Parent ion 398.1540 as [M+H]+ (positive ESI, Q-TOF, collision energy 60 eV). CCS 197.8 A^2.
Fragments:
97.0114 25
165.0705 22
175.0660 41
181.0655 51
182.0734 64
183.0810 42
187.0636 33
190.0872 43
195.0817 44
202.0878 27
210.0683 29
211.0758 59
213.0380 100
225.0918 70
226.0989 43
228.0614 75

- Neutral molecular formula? C21H23N3O3S
- In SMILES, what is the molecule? c1nccn1CCC(=O)N1CCc2cc(OC)c(OC)cc2C1c1cccs1
